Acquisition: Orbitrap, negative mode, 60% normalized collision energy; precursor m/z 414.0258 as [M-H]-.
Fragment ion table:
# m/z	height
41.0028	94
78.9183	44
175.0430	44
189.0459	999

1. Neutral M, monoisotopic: 415.0332
2. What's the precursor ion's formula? C19H14BrFN3O2-
3. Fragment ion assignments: 78.9183 Br-; 41.0028 C2HO-
4. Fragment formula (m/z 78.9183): Br-
5. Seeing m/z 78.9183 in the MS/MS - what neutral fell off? C19H14FN3O2
6. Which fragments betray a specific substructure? 78.9183 = bromide
7. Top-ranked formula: C19H15BrFN3O2
8. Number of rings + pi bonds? 13
9. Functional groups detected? amide; benzene ring; aryl fluoride; aryl bromide
10. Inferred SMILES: O=C(NCCn1nc(-c2ccc(F)cc2)ccc1=O)c1cccc(Br)c1
